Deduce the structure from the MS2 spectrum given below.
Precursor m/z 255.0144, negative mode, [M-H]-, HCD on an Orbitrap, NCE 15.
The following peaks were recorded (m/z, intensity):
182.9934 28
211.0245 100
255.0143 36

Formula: C8H8ClF3N2O2. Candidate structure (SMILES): Cc1c(Cl)c(C(F)(F)F)nn1C(C)C(=O)O. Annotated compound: 2-[4-chloro-5-methyl-3-(trifluoromethyl)-1H-pyrazol-1-yl]propanoic acid.
